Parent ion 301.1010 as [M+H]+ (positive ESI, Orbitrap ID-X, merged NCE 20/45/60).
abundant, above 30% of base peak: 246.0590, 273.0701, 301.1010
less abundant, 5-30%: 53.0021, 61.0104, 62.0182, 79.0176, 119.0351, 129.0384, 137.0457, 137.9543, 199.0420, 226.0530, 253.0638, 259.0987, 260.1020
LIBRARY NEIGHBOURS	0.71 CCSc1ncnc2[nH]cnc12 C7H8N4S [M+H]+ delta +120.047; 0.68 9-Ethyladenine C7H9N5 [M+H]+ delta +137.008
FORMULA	C14H10F2N6
PRECURSOR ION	C14H11F2N6+
SMILES	n1c(C#N)nc(Nc2cc(F)cc(F)c2)c2ncn(CC)c12
NAME	Cruzain-IN-1
